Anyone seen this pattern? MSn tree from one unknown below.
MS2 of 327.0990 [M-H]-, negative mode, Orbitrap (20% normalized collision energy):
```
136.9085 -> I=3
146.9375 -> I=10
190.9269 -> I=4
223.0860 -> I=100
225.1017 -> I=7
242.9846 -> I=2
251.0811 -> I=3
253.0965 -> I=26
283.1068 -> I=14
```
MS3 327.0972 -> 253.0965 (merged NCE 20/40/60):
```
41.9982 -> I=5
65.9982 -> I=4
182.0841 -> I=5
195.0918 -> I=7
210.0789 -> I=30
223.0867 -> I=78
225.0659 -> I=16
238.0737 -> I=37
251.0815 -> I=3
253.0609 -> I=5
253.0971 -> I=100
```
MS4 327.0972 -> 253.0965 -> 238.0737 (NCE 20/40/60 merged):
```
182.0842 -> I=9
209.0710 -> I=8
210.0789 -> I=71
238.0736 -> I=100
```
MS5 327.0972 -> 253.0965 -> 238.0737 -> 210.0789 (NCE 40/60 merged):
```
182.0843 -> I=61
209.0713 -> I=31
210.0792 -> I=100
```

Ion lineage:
C17H15N2O5- -(C2H2O3)-> C15H13N2O2- -(CH3)-> C14H10N2O2- -(CO)-> C13H10N2O-
1. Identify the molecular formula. C17H16N2O5
2. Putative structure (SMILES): COc1cc2nc(O)c3c(C)nc(C)c(C(=O)O)c3c2cc1OC
